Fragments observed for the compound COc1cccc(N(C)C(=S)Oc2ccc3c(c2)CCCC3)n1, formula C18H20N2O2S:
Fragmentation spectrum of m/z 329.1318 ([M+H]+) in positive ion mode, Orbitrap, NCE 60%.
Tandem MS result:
53.0385:3[C4H5+] 80.0493:3[C5H6N+] 91.0540:64[C7H7+] 93.0207:16[C5H3NO+] 103.0541:2[C8H7+] 108.0443:11[C6H6NO+] 115.0542:2[C9H7+] 116.0620:12[C9H8+] 118.0650:2 126.0549:100 129.0698:12[C10H9+] 131.0856:10[C10H11+] 149.0962:16[C10H13O+] 159.0919:12 160.1122:15 181.0434:2[C8H9N2OS+]
